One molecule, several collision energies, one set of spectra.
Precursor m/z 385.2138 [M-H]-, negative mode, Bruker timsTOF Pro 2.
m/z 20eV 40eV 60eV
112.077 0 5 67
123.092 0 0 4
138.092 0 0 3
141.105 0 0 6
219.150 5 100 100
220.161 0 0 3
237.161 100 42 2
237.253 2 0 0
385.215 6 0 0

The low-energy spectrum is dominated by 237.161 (C13H21N2O2-), the high-energy spectrum by 219.150 (C13H19N2O-).
fragments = 237.161 C13H21N2O2-; 219.150 C13H19N2O-; 112.077 C6H10NO-
formula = C22H30N2O4
smiles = O=C(NCC(C(=O)O)c1ccccc1)C1CCC(NC(=O)C2CCCC2)CC1
